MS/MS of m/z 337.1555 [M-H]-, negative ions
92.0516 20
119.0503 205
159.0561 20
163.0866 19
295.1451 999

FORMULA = C20H22N2O3
SMILES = CC(=O)Nc1cccc(C(=O)N2CCC(c3ccc(O)cc3)CC2)c1
INSTRUMENT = Bruker timsTOF Pro 2
COLLISION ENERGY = 40 eV
CCS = 191.2
